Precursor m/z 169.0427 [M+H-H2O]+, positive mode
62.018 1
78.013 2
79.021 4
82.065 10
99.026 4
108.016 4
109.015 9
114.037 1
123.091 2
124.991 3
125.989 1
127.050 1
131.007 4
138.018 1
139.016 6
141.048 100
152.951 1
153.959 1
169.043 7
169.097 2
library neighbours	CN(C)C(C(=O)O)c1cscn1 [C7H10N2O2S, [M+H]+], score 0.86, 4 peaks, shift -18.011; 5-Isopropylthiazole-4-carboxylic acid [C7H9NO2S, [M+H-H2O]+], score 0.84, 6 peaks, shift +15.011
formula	C7H10N2O2S
fragments	141.048 C6H9N2S+
groups	carboxylic acid, thiazole
smiles	CC(C)c1sc(N)nc1C(=O)O
instrument	Orbitrap ID-X
collision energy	NCE 20%
